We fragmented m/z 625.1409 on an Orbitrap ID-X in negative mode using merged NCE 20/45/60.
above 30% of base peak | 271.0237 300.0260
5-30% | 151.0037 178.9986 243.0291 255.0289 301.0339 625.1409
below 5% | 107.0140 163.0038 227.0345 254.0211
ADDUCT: [M-H]-
FORMULA: C27H30O17
SMILES: O=c1c(OC2OC(CO)C(OC3OC(CO)C(O)C(O)C3O)C(O)C2O)c(-c2ccc(O)c(O)c2)oc2cc(O)cc(O)c12
